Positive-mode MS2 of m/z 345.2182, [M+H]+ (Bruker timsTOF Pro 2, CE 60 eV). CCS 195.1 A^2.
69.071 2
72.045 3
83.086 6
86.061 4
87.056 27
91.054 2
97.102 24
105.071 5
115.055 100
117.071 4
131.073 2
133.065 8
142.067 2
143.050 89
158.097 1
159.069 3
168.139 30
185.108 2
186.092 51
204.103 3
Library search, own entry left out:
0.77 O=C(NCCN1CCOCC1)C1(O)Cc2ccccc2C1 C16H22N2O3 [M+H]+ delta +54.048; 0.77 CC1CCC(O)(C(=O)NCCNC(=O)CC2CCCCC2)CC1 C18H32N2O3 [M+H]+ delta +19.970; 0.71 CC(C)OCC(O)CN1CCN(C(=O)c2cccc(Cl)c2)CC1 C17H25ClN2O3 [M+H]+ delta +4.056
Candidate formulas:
C20H28N2O3 (+2.7 ppm), C15H26F2N6O (-7.8 ppm), C25H28O (-9.0 ppm); 27 CHNOPSFCl formulas within 10 ppm
Molecular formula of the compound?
C20H28N2O3
What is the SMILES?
O=C(CC1CCCCC1)NCCNC(=O)C1(O)Cc2ccccc2C1
Known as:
2-cyclohexyl-N-{2-[(2-hydroxy-2,3-dihydro-1H-inden-2-yl)formamido]ethyl}acetamide
